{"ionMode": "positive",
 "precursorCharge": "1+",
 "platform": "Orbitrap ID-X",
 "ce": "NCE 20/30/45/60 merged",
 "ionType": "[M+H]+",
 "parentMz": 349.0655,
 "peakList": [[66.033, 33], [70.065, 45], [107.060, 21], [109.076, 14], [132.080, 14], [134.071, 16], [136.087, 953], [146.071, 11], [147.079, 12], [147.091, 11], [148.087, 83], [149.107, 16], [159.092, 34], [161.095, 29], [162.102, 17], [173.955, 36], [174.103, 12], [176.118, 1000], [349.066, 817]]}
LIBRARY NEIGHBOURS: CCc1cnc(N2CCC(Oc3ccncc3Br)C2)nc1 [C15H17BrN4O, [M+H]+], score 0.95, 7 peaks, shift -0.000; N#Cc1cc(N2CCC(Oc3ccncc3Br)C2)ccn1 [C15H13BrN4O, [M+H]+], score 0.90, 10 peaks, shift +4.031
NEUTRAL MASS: 348.0586
FORMULA: C15H17BrN4O
FRAGMENTS: 176.118 C10H14N3+; 148.087 C8H10N3+; 136.087 C7H10N3+
DIAGNOSTIC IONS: 70.065 = pyrrolinium (proline/pyrrolidine immonium)
GROUPS: pyridine, pyrrolidine, pyrimidine, aryl bromide
SMILES: Cc1ncnc(N2CCC(Oc3ccncc3Br)C2)c1C
NAME: 4-{3-[(3-bromopyridin-4-yl)oxy]pyrrolidin-1-yl}-5,6-dimethylpyrimidine
